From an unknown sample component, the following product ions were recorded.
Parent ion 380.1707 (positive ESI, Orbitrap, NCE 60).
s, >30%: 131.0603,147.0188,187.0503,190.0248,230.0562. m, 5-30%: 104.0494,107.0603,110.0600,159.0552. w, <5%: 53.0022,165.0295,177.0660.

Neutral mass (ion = [M+H]+): 380.1707 - 1.0073 = 379.1634 Da.
Considering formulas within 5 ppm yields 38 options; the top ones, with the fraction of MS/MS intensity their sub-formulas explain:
C18H23F2N5S -2.1 ppm, 67%
C20H21N5O3 -2.7 ppm, 100%
C11H23FN9O3P -3.0 ppm, 63%
C12H23ClFN9O2 -3.4 ppm, 74%
Formula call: C20H21N5O3 | -2.7 ppm | RDBE 13
My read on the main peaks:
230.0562 C11H8N3O3+, loss of C9H14N2
190.0248 C8H4N3O3+, loss of C12H18N2
187.0503 C10H7N2O2+, loss of C10H15N3O
159.0552 C9H7N2O+, loss of C11H15N3O2
147.0188 C7H3N2O2+, loss of C13H19N3O
131.0603 C8H7N2+, loss of C12H15N3O3
107.0603 C6H7N2+, loss of C14H15N3O3
For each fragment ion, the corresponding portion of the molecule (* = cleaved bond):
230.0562 *C(=O)c1cnc2c(c1)c(=O)[nH]c(=O)n2C1CC1
190.0248 *C(=O)c1cnc2c(c1)c(=O)[nH]c(=O)n2*
107.0603 *N(*)Cc1ccccn1
Pretty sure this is CC(C)N(Cc1ccccn1)C(=O)c1cnc2c(c1)c(=O)[nH]c(=O)n2C1CC1 - formula checks out as C20H21N5O3.
